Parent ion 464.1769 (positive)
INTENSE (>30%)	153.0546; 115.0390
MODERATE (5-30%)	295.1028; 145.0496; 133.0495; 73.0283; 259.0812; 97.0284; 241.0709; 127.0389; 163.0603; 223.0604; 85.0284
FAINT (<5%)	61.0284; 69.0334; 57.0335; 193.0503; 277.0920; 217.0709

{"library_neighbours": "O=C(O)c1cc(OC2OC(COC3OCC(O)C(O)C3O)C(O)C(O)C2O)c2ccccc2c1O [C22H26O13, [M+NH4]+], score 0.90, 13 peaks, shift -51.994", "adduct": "[M+NH4]+", "formula": "C19H26O12", "fragments": "295.1028 C11H19O9+; 153.0546 C8H9O3+; 115.0390 C5H7O3+", "groups": "ester; alcohol; methoxy; glycoside; benzene ring", "name": "Gaultherin", "smiles": "COC(=O)c1ccccc1OC1OC(COC2OCC(O)C(O)C2O)C(O)C(O)C1O", "reported_from": "Paeonia tenuifolia, Paeonia anomala, Gaultheria pyroloides and others", "instrument": "Orbitrap ID-X", "collision_energy": "NCE 15%"}
